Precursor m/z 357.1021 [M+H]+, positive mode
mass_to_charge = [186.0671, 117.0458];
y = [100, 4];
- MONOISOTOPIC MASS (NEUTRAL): 356.0943
- Formulas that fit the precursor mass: C17H13F5N2O (+0.1 ppm), C17H16N4O3S (+1.4 ppm), C9H17F5N4O3S (+1.9 ppm), C20H18FO3P (-8.2 ppm); 114 CHNOPSFCl formulas within 10 ppm
- Which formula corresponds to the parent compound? C17H16N4O3S
- Top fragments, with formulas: 186.0671 C10H8N3O+
- Which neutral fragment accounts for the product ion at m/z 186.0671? C7H9NO2S
- Structure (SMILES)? Cc1nn(-c2ccccc2)nc1C(=O)Nc1cccc(S(C)(=O)=O)c1
- Which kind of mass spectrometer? Bruker timsTOF Pro 2
- Energy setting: 20 eV
- Collision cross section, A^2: 196.2
